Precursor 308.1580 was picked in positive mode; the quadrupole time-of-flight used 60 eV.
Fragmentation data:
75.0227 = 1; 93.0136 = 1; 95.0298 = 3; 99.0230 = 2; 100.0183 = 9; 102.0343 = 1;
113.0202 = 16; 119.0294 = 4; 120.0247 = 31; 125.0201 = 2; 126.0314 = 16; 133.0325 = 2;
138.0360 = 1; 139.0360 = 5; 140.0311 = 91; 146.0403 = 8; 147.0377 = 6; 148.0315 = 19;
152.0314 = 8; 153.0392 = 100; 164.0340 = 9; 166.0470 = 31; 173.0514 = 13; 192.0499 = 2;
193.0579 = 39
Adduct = [M+H]+
Formula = C16H19F2N3O
Smiles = OCC1CCCN(Cc2ccn(-c3c(F)cccc3F)n2)C1
